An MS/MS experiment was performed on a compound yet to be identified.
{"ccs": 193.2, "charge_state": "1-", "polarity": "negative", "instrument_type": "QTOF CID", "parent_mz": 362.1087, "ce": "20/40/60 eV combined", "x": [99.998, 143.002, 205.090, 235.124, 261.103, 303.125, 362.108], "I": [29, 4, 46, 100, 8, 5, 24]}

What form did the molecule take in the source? [M-H]-
Neutral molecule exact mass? 363.1154
Elemental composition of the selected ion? C19H16N5OS-
Identify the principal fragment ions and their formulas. 235.124 C16H15N2-, 205.090 C15H11N-, 99.998 C2H2N3S-
Assignment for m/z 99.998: C2H2N3S-
Interpret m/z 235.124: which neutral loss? C3HN3OS
Assigned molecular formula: C19H17N5OS
DBE: 14
Functional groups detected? urea; benzene ring; indole
Best-matching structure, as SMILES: O=C(NCC(c1ccccc1)c1c[nH]c2ccccc12)Nc1nncs1
Q: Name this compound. 1-[2-(1H-indol-3-yl)-2-phenylethyl]-3-(1,3,4-thiadiazol-2-yl)urea
